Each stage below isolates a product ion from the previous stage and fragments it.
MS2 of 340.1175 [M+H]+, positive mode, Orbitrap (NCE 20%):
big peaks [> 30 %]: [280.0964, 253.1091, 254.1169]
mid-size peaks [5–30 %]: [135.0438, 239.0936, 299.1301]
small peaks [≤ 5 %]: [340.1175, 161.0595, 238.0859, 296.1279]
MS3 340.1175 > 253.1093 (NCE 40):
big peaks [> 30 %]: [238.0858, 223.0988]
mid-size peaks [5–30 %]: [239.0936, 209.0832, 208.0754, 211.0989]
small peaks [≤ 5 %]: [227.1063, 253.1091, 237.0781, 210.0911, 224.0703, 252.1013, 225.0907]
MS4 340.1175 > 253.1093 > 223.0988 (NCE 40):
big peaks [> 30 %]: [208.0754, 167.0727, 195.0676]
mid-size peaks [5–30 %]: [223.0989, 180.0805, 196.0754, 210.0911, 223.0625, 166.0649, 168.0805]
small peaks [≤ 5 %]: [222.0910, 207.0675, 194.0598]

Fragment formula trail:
C19H18NO5+ -(C3H3O3)-> C16H15NO2+ -(CH2O)-> C15H13NO+
1. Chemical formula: C19H17NO5
2. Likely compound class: Phenol ethers / Anisoles
3. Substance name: mofezolac
4. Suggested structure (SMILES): COc1ccc(-c2noc(CC(=O)O)c2-c2ccc(OC)cc2)cc1
